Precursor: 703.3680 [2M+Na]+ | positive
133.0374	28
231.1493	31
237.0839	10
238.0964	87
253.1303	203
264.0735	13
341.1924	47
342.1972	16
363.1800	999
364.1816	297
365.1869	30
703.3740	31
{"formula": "C19H24N4O2", "precursor_ion": "C38H48N8NaO4+", "name": "N-cyclohexyl-4-{[(5-cyclopropyl-1,2,4-oxadiazol-3-yl)methyl]amino}benzamide", "smiles": "O=C(NC1CCCCC1)c1ccc(NCc2noc(C3CC3)n2)cc1", "instrument": "Bruker timsTOF Pro 2", "collision_energy": "20/40/60 eV combined", "ccs": "283.9"}
